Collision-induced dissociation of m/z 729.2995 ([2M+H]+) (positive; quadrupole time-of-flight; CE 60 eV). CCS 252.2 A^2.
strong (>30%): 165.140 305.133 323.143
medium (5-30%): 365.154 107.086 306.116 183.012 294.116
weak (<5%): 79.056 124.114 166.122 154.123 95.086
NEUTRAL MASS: 364.1457
FORMULA: C18H24N2O4S
GROUPS: amide; sulfone; benzene ring; pyrrolidine
SMILES: CC(=O)N1CCCC1C1CCCN1C(=O)c1ccc(S(C)(=O)=O)cc1
